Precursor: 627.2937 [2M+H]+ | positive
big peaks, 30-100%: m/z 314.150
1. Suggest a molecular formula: C17H19N3O3
2. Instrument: Bruker timsTOF Pro 2
3. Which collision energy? 20 eV
4. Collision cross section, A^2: 248.7
